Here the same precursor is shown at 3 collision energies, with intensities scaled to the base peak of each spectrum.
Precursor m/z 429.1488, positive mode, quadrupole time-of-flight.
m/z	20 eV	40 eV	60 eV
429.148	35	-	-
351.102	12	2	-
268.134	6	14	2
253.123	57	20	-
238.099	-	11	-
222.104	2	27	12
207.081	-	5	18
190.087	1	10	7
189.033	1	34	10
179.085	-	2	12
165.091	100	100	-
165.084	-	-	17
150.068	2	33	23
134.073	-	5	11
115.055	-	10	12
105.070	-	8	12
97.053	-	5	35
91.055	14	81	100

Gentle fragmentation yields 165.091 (C10H13O2+) as the main ion, while stronger fragmentation makes 91.055 (C7H7+) the main ion.
{"adduct": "[M+H]+", "fragments": "351.102 C16H19N2O5S+; 268.134 C17H18NO2+; 253.123 C17H17O2+; 238.099 C16H14O2+; 222.104 C16H14O+; 207.081 C15H11O+; 179.085 C14H11+; 165.091 C10H13O2+", "formula": "C22H24N2O5S", "smiles": "COc1cc2c(cc1OC)C(c1ccccc1)N(S(=O)(=O)c1c(C)noc1C)CC2"}
